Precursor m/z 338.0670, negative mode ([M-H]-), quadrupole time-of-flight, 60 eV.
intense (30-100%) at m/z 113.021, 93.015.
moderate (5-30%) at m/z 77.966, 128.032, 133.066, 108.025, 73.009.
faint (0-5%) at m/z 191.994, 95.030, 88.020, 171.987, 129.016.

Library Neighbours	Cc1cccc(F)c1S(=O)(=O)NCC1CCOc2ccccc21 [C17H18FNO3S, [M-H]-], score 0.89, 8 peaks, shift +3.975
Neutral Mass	339.0741
Formula	C16H15F2NO3S
Fragments	133.066 C9H9O-, 113.021 C6H3F2-, 93.015 C6H2F-, 77.966 NO2S-, 73.009 C6H-
Smiles	O=S(=O)(NCC1CCOc2ccccc21)c1cc(F)ccc1F
